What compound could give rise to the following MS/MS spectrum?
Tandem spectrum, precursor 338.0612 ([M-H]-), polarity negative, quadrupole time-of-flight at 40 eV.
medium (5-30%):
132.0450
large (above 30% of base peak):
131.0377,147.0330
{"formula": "C17H13N3O3S", "groups": "lactam; aniline nitrogen; sulfonamide; benzene ring; pyridine", "smiles": "O=C1Cc2cc(S(=O)(=O)Nc3cccc4cccnc34)ccc2N1"}
